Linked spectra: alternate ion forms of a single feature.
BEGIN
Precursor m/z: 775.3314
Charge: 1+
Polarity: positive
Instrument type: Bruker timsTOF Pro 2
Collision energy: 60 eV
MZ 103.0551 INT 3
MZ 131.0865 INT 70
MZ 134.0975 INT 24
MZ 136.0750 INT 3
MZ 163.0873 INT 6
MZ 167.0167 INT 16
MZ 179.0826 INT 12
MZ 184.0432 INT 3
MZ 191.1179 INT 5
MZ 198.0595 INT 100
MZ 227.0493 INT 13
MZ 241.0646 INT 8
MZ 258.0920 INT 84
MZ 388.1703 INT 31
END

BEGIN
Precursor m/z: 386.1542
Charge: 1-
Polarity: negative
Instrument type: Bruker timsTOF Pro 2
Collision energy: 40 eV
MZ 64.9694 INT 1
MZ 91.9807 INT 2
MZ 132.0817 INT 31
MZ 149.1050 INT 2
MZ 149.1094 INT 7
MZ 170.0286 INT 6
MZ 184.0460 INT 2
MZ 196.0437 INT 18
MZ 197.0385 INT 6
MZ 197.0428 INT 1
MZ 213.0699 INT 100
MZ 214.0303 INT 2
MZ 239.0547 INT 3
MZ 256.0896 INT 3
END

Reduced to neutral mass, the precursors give 387.1621 from 775.3314 as [2M+H]+; 387.1615 from 386.1542 as [M-H]-.
Q: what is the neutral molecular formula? C20H25N3O3S. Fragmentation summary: from the [2M+H]+ precursor, 258.0920 C18H12NO+; 198.0595 C9H12NO2S+; 163.0873 C9H11N2O+; 134.0975 C9H12N+; 131.0865 C10H11+. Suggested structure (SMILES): CNS(=O)(=O)c1ccc(C(C)NC(=O)NC2(C)Cc3ccccc3C2)cc1.
